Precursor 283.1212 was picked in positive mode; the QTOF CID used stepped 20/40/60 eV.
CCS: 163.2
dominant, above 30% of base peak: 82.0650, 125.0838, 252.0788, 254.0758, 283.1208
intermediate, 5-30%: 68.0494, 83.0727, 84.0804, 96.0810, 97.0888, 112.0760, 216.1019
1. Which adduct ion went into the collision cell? [M+H]+
2. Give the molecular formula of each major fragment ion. 252.0788 C13H15ClNO2+; 125.0838 C7H11NO+; 97.0888 C6H11N+; 96.0810 C6H10N+; 84.0804 C5H10N+; 83.0727 C5H9N+; 82.0650 C5H8N+; 68.0494 C4H6N+
3. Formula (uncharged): C14H19ClN2O2
4. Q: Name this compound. 2-(2-chlorophenoxy)-1-{2-[(methylamino)methyl]pyrrolidin-1-yl}ethan-1-one
5. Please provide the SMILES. CNCC1CCCN1C(=O)COc1ccccc1Cl
